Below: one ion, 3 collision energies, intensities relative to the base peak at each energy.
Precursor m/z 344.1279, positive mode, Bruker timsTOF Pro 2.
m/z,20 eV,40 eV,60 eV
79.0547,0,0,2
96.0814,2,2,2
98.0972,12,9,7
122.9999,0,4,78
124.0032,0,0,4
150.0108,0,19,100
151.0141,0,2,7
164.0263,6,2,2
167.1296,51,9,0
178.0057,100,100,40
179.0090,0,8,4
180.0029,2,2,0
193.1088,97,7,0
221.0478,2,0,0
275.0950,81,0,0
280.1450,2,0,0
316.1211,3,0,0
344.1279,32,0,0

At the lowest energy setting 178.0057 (C9H5ClNO+) is the base peak; at the highest, 150.0108 (C8H5ClN+) is.
Question: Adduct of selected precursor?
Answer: [M+H]+
Question: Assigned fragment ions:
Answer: 275.0950 C15H16ClN2O+; 193.1088 C9H13N4O+; 178.0057 C9H5ClNO+; 167.1296 C8H15N4+; 150.0108 C8H5ClN+; 98.0972 C6H12N+
Question: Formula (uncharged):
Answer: C17H18ClN5O
Question: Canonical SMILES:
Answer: O=C(c1[nH]c2ccccc2c1Cl)N1CCCC(Cn2ccnn2)C1
Question: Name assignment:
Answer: 3-chloro-2-{3-[(1H-1,2,3-triazol-1-yl)methyl]piperidine-1-carbonyl}-1H-indole
